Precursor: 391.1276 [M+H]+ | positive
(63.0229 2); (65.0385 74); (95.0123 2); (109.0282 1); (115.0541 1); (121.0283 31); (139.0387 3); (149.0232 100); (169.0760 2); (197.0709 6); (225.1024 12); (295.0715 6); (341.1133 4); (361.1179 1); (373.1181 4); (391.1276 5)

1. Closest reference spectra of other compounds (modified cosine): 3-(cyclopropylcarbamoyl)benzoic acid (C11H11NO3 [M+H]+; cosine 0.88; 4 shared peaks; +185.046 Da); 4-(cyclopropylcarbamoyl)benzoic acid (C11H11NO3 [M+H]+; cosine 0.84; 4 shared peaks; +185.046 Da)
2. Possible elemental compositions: C13H24ClFN2O8 (-0.5 ppm), C25H23ClS (-1.5 ppm), C11H20ClN10O2P (+1.6 ppm), C22H18N2O5 (-3.2 ppm); 81 CHNOPSFCl formulas within 5 ppm
3. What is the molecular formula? C22H18N2O5
4. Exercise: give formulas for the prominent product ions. 373.1181 C22H17N2O4+; 295.0715 C16H11N2O4+; 225.1024 C14H13N2O+; 197.0709 C12H9N2O+; 149.0232 C8H5O3+; 121.0283 C7H5O2+; 65.0385 C5H5+
5. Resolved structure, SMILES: O=C(Nc1ccc2c(c1)N(C(=O)c1ccco1)CCC2)c1ccc2c(c1)OCO2
6. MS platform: Orbitrap ID-X, MSn scans merged into one pseudo-MS2
7. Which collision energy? NCE 20/30/40/60 merged
